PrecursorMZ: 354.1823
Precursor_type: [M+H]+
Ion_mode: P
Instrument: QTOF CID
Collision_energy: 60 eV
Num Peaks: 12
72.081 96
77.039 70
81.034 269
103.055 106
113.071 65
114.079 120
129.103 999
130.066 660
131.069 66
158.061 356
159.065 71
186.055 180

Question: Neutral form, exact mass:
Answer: 353.1739
Question: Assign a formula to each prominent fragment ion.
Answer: 158.061 C10H8NO+; 130.066 C9H8N+; 129.103 C6H13N2O+
Question: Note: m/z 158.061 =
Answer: C10H8NO+
Question: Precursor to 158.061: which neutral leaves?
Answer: C10H16N2O2
Question: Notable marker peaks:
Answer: 77.039 = phenyl
Question: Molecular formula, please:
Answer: C20H23N3O3
Question: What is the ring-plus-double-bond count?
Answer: 11
Question: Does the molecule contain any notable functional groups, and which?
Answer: amide, tertiary amine, benzene ring, pyridine, furan
Question: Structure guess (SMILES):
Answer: CN(C)CCN(Cc1ccco1)C(=O)Cn1ccc(=O)c2ccccc21
Question: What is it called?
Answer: N-[2-(dimethylamino)ethyl]-N-[(furan-2-yl)methyl]-2-(4-oxo-1,4-dihydroquinolin-1-yl)acetamide
